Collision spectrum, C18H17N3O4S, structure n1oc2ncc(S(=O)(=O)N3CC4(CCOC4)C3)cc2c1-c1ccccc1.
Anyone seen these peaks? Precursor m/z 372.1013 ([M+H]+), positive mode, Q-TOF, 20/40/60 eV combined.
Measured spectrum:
{"mass": [140.050,168.069,195.056,196.064,197.071,213.067,261.034,372.103],
 "i": [8.3,15.0,25.6,45.5,32.0,24.8,12.8,100.0]}
Ion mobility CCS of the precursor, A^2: 192.3
